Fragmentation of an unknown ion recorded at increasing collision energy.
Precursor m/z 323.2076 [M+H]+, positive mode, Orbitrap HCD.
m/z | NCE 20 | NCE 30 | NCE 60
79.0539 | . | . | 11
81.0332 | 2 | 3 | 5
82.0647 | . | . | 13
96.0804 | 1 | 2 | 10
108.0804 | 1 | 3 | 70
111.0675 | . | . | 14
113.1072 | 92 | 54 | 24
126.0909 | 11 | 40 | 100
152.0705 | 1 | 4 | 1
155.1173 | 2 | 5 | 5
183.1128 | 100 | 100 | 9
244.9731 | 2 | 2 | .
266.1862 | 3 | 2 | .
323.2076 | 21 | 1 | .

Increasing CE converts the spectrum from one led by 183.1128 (C9H15N2O2+) to one led by 126.0909 (C7H12NO+).
FORMULA	C16H26N4O3
SMILES	CC(C)CCc1noc(CNC2C(=O)NCC23CCOCC3)n1
